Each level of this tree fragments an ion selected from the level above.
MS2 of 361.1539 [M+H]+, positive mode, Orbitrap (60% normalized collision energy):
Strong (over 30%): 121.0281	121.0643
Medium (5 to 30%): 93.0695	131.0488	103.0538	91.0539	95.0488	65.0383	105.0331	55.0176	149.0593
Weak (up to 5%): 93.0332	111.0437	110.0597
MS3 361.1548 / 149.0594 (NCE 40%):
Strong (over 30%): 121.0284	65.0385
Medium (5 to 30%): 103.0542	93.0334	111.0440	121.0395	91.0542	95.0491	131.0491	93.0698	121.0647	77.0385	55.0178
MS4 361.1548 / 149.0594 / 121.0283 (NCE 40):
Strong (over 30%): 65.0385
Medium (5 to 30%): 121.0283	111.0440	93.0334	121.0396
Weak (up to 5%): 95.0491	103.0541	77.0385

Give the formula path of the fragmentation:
C22H21N2O3+, minus C13H12N2O gives C9H9O2+, minus C2H4 gives C7H5O2+
formula: C22H20N2O3
smiles: CCOc1ccccc1C(=O)Nc1cccc(NC(=O)c2ccccc2)c1
